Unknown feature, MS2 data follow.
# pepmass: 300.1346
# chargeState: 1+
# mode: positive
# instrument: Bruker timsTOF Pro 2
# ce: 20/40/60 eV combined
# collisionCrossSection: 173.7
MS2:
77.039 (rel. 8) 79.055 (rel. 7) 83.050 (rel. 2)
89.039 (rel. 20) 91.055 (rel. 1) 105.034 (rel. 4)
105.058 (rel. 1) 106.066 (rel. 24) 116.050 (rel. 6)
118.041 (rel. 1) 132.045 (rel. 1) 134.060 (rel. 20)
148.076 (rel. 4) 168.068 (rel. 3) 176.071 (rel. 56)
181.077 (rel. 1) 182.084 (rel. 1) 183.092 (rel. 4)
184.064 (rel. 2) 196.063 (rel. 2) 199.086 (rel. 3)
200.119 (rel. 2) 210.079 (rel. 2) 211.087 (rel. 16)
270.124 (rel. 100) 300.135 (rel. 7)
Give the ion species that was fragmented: [M+H-CH3OH]+. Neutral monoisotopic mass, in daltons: 331.1532. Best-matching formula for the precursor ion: C16H18N3O3+. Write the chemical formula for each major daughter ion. 270.124 C15H16N3O2+, 211.087 C13H11N2O+, 134.060 C8H8NO+, 116.050 C8H6N+, 106.066 C7H8N+, 89.039 C7H5+, 79.055 C6H7+, 77.039 C6H5+. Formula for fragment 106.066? C7H8N+. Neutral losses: CH2O (formaldehyde) to 270.124. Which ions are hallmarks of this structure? 77.039 = phenyl. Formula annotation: C17H21N3O4. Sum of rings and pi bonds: 9. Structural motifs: amide, methoxy, benzene ring. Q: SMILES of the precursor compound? c1cc(CNC(C)=O)ccc1-c1nc(C2(OC)CCOCC2)no1.
